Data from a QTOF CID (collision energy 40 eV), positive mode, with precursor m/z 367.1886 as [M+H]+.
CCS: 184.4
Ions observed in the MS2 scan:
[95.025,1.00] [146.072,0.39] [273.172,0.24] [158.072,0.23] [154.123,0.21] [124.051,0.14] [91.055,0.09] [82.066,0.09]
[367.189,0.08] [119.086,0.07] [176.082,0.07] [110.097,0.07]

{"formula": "C19H22N6O2", "smiles": "N#Cc1ccc(NC2CCOC2C2CCN(C(=O)c3cc[nH]n3)CC2)nc1"}
